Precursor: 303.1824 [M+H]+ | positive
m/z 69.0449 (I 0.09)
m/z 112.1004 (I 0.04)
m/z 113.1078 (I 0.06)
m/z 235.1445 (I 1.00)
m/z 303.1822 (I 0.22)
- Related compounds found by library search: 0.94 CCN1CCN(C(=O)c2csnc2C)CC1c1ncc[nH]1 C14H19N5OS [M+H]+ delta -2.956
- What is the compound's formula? C16H22N4O2
- What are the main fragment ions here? 235.1445 C13H19N2O2+, 113.1078 C6H13N2+, 112.1004 C6H12N2+, 69.0449 C3H5N2+
- Proposed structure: CCN1CCN(C(=O)CCc2ccoc2)CC1c1ncc[nH]1
- MS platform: Bruker timsTOF Pro 2
- Which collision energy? 20 eV
- CCS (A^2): 163.9
